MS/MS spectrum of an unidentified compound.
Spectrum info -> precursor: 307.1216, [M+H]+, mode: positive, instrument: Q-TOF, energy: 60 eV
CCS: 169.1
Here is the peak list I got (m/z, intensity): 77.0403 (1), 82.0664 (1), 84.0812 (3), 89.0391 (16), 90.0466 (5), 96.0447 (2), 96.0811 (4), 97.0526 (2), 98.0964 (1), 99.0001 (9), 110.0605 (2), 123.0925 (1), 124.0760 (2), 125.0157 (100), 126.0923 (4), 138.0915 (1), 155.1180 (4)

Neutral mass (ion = [M+H]+): 307.1216 - 1.0073 = 306.1143 Da.
Formula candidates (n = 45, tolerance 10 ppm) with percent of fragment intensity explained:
C9H19ClN8S +0.4 ppm, 100%
C16H19ClN2O2 +2.7 ppm, 100%
C10H14N10S +6.4 ppm, 100%
C16H19ClN2O2 and C10H14N10S tie on the fragments. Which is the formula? C16H19ClN2O2 (+2.7 ppm, RDBE 8).
Product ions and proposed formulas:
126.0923 C7H12NO+, loss of C9H8ClNO
125.0157 C7H6Cl+, loss of C9H14N2O2; chlorobenzyl
96.0811 C6H10N+, loss of C10H10ClNO2
90.0466 C7H6+, loss of C9H14ClN2O2
89.0391 C7H5+, loss of C9H15ClN2O2
Explained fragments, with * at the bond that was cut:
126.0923 *CCC1C(=O)N(C)CC1*
125.0157 *Cc1ccccc1Cl
90.0466 *Cc1ccccc1*
89.0391 *Cc1ccccc1*
Confirmed: CN1CC2C(CCCN2C(=O)Cc2ccccc2Cl)C1=O (C16H19ClN2O2).
